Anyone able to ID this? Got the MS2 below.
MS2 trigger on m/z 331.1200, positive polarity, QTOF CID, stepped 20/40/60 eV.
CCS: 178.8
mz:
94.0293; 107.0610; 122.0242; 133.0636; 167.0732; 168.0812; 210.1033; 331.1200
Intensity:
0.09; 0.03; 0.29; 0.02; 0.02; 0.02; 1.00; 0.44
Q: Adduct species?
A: [M+H]+
Q: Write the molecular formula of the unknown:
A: C19H14N4O2
Q: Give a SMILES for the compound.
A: O=C(Nc1nc2ccccc2n1-c1ccccc1)c1ccc(O)nc1
